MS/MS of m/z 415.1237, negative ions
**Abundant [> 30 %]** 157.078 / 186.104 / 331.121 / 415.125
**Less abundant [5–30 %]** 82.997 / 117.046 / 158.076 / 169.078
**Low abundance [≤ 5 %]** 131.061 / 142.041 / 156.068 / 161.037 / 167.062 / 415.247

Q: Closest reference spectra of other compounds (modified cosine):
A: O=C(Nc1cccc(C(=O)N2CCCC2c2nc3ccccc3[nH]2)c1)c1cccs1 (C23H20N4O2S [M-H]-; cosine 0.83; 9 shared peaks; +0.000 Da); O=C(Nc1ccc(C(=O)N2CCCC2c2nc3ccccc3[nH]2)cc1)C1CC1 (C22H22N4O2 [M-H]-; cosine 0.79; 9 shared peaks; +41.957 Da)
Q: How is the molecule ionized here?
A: [M-H]-
Q: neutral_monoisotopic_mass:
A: 416.1307
Q: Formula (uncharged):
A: C23H20N4O2S
Q: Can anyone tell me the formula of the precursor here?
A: C23H19N4O2S-
Q: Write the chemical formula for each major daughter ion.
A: 331.121 C19H15N4O2-; 186.104 C11H12N3-; 169.078 C11H9N2-; 157.078 C10H9N2-; 117.046 C7H5N2-
Q: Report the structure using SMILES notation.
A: O=C(Nc1ccc(C(=O)N2CCCC2c2nc3ccccc3[nH]2)cc1)c1cccs1
Q: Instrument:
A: Bruker timsTOF Pro 2
Q: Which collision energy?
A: stepped 20/40/60 eV
Q: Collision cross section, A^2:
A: 200.1
